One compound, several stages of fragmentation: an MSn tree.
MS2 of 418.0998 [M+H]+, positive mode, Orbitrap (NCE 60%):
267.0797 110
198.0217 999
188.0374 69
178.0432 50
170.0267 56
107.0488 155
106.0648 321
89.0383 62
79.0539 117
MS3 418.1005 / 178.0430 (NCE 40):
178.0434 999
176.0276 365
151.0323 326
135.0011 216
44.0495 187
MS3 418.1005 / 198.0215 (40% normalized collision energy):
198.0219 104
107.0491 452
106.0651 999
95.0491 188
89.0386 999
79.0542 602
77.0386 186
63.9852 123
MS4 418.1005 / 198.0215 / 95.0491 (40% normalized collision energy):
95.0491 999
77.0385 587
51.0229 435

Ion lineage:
C18H20N5O3S2+, minus C10H12N2O3S gives C8H8N3S+
C18H20N5O3S2+, minus C10H12N4S gives C8H8NO3S+
{"formula": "C18H19N5O3S2", "smiles": "Cc1ccc(S(N)(=O)=O)cc1C(=O)N1CCN(c2ncnc3sccc23)CC1"}
